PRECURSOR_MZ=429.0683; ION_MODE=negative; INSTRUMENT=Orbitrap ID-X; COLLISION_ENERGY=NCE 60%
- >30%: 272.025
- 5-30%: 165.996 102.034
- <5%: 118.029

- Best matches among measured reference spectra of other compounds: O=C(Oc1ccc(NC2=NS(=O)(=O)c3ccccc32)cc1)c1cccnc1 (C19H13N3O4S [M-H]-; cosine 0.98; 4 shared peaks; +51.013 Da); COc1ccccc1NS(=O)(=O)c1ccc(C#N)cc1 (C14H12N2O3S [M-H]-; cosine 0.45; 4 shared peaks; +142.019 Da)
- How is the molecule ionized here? [M+Cl]-
- Which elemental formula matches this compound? C21H18N2O4S
- Formula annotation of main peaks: 102.034 C7H4N-
- Assigned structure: COc1ccc(CN(C2=NS(=O)(=O)c3ccccc32)c2ccc(O)cc2)cc1
